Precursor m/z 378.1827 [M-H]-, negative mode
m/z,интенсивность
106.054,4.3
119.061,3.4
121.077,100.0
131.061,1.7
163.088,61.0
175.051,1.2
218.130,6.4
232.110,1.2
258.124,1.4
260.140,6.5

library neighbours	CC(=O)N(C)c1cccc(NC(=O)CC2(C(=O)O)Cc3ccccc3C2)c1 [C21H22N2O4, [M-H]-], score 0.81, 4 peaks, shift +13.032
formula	C22H25N3O3
fragments	260.140 C14H18N3O2-, 163.088 C9H11N2O-, 121.077 C7H9N2-
groups	amide, benzene ring, pyrrolidine
smiles	CC(=O)N(C)c1cccc(NC(=O)C2CCCN2C(=O)Cc2ccccc2)c1
name	N-[3-(N-methylacetamido)phenyl]-1-(2-phenylacetyl)pyrrolidine-2-carboxamide
instrument	Bruker timsTOF Pro 2
collision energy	60 eV
ccs	200.0
